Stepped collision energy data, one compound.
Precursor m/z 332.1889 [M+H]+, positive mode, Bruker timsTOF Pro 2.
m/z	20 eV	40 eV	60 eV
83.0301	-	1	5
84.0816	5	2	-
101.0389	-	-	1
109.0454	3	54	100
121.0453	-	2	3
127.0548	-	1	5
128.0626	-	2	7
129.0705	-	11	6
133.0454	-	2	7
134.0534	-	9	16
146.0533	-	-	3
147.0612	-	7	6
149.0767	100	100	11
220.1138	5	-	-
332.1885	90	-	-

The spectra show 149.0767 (C10H10F+) as the strongest signal at low energy, with 109.0454 (C7H6F+) taking its place at high energy.
Give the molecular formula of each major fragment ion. 149.0767 C10H10F+, 134.0534 C9H7F+, 109.0454 C7H6F+. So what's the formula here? C17H22FN5O. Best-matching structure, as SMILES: CC(C)c1nnnn1CC(=O)N(C)C(c1ccc(F)cc1)C1CC1.
